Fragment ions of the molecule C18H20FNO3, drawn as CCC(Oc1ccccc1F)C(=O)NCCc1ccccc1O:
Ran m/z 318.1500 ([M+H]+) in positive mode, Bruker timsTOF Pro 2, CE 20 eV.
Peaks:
ProductMz        RA       ion
=============================
  88.0762         6  C4H10NO+
 120.0574        19    C8H8O+
 121.0652       100    C8H9O+
 125.0403         3   C7H6FO+
 138.0919        28  C8H12NO+
 153.0715        49  C9H10FO+
 161.0969         2
 164.0712        56 C9H10NO2+
 178.1232        11 C11H16NO+
 206.1180        13 C12H16NO2+
 207.1249         7 C12H17NO2+
 318.1504        68 C18H21FNO3+
